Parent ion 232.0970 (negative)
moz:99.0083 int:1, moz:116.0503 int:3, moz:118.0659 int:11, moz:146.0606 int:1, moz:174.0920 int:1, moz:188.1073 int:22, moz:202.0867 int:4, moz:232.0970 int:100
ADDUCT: [M-H]-
NEUTRAL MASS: 233.1052
FORMULA: C13H15NO3
FRAGMENTS: 202.0867 C12H12NO2-; 188.1073 C12H14NO-; 118.0659 C8H8N-
SMILES: Cc1ccc(CN2CC(C(=O)O)CC2=O)cc1
INSTRUMENT: Orbitrap ID-X, MSn scans merged into one pseudo-MS2
COLLISION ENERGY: merged NCE 20/30/40/60
